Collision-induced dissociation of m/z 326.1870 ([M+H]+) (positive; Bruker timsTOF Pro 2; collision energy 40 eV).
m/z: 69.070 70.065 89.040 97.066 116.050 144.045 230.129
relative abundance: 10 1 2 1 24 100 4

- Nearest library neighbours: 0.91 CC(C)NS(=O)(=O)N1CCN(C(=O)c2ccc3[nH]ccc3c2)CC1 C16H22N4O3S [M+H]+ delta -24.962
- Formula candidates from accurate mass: C19H23N3O2 (+2.1 ppm), C9H21F2N9O2 (+3.4 ppm), C12H28FN5S2 (+8.3 ppm), C13H28ClN3O4 (+8.9 ppm); 27 CHNOPSFCl formulas within 10 ppm
- Formula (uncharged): C19H23N3O2
- Write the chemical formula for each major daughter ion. 230.129 C13H16N3O+; 144.045 C9H6NO+; 116.050 C8H6N+; 69.070 C5H9+
- Count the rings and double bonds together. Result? 10
- 2D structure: O=C(NC1CCN(C(=O)C2CCCC2)C1)c1cccc2cc[nH]c12
